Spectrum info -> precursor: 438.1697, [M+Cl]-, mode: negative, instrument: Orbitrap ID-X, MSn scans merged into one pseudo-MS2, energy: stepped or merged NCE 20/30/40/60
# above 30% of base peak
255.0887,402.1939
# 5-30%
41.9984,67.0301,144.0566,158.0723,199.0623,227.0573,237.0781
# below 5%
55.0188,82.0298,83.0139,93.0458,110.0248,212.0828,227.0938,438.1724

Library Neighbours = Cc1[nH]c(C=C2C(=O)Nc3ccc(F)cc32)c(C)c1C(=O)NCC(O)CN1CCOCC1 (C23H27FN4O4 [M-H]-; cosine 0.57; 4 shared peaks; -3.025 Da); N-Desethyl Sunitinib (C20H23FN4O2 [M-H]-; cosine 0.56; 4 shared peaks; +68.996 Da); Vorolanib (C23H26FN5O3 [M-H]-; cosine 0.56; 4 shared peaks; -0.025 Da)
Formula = C23H25N5O2
Fragments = 402.1939 C23H24N5O2-; 255.0887 C13H11N4O2-; 144.0566 C8H6N3-
Neutral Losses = ClH (hydrogen chloride) to 402.1939
Diagnostic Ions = 41.9984 = cyanate
Rdbe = 14
Smiles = Cc1cc(C)c(N2CC(C(=O)NCc3ccnc(-n4ccnc4)c3)CC2=O)c(C)c1
